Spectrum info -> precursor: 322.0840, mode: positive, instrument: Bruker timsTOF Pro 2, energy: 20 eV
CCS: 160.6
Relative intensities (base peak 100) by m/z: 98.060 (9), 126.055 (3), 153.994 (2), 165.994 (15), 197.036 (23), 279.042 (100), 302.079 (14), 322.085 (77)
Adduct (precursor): [M+H]+. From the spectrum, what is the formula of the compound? C12H14F3N3O2S. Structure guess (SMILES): CN1CC(C(=O)N(C)Cc2nc(C(F)(F)F)cs2)CC1=O.
